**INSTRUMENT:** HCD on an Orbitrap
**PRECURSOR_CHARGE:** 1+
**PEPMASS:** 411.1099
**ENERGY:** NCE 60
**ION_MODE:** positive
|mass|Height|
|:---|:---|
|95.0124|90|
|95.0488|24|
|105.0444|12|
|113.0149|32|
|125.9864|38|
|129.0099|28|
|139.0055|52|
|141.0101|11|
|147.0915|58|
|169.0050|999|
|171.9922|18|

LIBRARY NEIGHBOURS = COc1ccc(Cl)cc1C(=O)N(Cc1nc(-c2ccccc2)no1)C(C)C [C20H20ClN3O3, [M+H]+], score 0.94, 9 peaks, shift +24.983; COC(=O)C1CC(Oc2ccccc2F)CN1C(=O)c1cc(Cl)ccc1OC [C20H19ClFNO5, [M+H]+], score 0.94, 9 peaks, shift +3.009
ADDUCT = [M+H]+
CANDIDATE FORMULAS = C22H19ClN2O4 (-1.7 ppm), C12H23Cl2F3N6S (-1.9 ppm), C17H22ClF3N2O2S (-4.0 ppm); 110 CHNOPSFCl formulas within 5 ppm
FORMULA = C22H19ClN2O4
FRAGMENTS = 169.0050 C8H6ClO2+; 147.0915 C9H11N2+; 125.9864 C6H3ClO+; 113.0149 C6H6Cl+; 95.0124 C5H3O2+
SMILES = c1ccc(C(=O)N2CCCc3cc(NC(=O)c4cc(Cl)ccc4OC)ccc32)o1
